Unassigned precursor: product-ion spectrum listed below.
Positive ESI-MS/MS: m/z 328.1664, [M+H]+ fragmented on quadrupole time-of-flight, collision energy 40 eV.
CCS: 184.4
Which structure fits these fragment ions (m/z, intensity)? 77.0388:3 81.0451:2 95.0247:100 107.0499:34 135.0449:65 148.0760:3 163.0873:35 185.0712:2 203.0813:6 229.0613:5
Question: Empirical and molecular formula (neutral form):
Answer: C18H21N3O3
Question: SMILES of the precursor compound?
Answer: CN(Cc1ccc(C(=O)O)cc1)C(=O)c1ccn(C2CCCC2)n1
